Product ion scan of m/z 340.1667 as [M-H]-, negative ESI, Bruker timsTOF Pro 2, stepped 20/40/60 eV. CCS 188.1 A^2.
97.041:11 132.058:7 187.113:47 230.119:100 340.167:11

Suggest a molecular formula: C19H23N3O3. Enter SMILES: n1c(C)noc1CCNC(=O)C1CC12CC(C)(C)Oc1ccccc12.
